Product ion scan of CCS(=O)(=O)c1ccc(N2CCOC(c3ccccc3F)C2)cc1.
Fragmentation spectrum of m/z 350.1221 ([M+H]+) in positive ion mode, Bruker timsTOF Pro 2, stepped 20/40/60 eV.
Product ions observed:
+++ [above 30% of base peak]: m/z 350.1237, 226.1035
++ [5-30%]: m/z 306.0963, 305.0887, 260.0553, 257.1218, 239.1114, 213.0952, 212.0876, 211.0800, 118.0657, 109.0456, 104.0504
+ [below 5%]: m/z 165.0710, 151.0095, 117.0581
Ion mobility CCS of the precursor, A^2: 188.4
